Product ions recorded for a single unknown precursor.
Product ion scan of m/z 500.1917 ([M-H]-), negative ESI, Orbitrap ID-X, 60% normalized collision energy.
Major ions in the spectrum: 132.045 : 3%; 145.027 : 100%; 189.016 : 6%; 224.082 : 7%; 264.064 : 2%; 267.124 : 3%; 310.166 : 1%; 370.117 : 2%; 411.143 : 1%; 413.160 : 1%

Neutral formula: C25H26F3N5O3. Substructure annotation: carboxylic acid; amide; aniline nitrogen; benzene ring; pyrimidine; trifluoromethyl. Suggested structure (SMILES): CN(C)c1nc(Cc2ccc(NC(=O)c3ccc(C(F)(F)F)cc3)cc2)nc(N(C)C)c1CC(=O)O.
